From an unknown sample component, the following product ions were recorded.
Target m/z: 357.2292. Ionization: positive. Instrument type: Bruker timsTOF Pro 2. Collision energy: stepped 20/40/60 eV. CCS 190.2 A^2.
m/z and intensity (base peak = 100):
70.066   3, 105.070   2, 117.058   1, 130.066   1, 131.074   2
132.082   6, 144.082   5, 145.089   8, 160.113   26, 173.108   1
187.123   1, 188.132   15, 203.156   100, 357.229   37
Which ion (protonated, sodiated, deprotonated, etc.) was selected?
[M+H]+
Give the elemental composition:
C20H28N4O2
Connectivity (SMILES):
Cc1ccc(C)c(N2CCN(Cc3nnc(C4CCCOC4)o3)CC2)c1
